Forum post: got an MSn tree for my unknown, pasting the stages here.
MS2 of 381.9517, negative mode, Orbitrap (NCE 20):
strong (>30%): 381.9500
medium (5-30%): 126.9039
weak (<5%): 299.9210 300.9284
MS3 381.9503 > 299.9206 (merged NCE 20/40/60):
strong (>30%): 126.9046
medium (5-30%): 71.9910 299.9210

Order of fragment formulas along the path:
C13H9IN3OS- -(C4H4NO)-> C9H5IN2S-
ADDUCT: [M-H]-
FORMULA: C13H10IN3OS
SMILES: CC1=NN(c2nc(-c3ccc(I)cc3)cs2)C(=O)C1
NAME: 2-[4-(4-Iodo-phenyl)-thiazol-2-yl]-5-methyl-2,4-dihydro-pyrazol-3-one
